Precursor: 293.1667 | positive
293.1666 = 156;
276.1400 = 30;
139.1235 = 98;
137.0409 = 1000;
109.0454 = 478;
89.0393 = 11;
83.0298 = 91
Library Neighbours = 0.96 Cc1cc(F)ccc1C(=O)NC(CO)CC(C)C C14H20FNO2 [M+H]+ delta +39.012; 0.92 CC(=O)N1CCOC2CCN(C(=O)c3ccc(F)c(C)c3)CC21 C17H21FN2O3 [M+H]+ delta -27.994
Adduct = [M+H]+
Formula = C16H21FN2O2
Fragments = 139.1235 C8H15N2+; 137.0409 C8H6FO+; 109.0454 C7H6F+
Groups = amide; benzene ring; aryl fluoride
Name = 2-[1-(3-fluoro-4-methylbenzoyl)azepan-4-yl]acetamide
Smiles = Cc1ccc(C(=O)N2CCCC(CC(N)=O)CC2)cc1F
Instrument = Bruker timsTOF Pro 2
Collision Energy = stepped 20/40/60 eV
Ccs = 167.3
